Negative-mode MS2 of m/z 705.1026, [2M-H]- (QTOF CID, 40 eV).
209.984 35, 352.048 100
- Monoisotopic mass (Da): 353.0545
- Formula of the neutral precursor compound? C13H14F3NO5S
- Annotate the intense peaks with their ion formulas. 209.984 C6H3F3NO2S-
- Top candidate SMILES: O=C(O)C1(CNS(=O)(=O)c2cc(F)c(F)cc2F)CCOCC1
